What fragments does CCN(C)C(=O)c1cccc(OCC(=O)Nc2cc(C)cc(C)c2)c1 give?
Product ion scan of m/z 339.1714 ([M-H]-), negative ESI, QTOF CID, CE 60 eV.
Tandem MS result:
Ion m/z | 92.0261 | 106.0417 | 119.0512 | 121.0658 | 162.0556 | 177.0909 | 178.0862 | 221.1572
Relative | 35 | 12 | 12 | 18 | 34 | 18 | 100 | 11
